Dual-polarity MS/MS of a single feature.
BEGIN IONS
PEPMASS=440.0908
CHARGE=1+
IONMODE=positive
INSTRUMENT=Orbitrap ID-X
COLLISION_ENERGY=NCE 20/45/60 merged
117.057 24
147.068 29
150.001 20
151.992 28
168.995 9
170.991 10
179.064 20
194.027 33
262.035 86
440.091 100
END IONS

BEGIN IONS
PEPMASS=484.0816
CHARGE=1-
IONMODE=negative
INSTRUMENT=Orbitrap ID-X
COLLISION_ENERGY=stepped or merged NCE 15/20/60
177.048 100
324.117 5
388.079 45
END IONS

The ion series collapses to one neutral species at 439.0835 from 440.0908 as [M+H]+, 439.0834 from 484.0816 as [M+HCOO]-.
Best-fit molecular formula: C19H19F2N3O3S2. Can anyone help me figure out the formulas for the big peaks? from the [M+HCOO]- precursor, 388.079 C18H18N3O3S2-. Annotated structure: Cc1nn(CCNC(=O)c2ccccc2S(=O)(=O)C(F)F)c(C)c1-c1ccsc1.
